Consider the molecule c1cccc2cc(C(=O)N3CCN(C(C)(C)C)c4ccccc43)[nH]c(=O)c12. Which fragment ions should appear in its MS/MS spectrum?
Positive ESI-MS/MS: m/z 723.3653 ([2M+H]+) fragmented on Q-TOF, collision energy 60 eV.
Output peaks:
72.094, 6 | 117.036, 11 | 144.043, 29 = C9H6NO+ | 172.038, 100 = C10H6NO2+ | 173.037, 11 | 271.112, 43 | 306.125, 72 = C18H16N3O2+
